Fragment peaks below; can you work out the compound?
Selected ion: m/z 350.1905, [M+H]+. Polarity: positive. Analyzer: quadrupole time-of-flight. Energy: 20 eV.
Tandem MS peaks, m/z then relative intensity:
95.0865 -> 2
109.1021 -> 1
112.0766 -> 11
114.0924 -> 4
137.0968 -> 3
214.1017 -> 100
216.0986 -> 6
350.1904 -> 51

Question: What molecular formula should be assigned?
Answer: C18H27N3O2S
Question: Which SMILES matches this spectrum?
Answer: C(CC(=O)N(CC1CN(C)CCO1)c1nccs1)(C1CC1)C1CC1
